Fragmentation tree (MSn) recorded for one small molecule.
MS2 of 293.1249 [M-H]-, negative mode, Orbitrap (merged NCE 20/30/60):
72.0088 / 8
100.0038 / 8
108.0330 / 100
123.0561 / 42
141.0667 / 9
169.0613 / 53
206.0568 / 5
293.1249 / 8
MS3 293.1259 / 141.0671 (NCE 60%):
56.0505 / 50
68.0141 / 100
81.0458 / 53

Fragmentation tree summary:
C13H17N4O4-, minus C7H8N2O2 gives C6H9N2O2-
Formula	C13H18N4O4
Smiles	COc1ccc(NC(=O)NCC(=O)N2CCOCC2)cn1
